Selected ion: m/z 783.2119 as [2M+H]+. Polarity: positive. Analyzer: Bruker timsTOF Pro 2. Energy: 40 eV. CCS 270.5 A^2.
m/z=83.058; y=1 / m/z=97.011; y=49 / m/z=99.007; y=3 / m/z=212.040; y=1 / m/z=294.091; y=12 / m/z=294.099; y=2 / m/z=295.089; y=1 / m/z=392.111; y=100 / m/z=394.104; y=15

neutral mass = 391.1024
formula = C18H21N3O3S2
fragments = 294.091 C13H16N3O3S+, 97.011 C5H5S+
smiles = O=C1NCCc2ccc(S(=O)(=O)N3CCN(Cc4cccs4)CC3)cc21
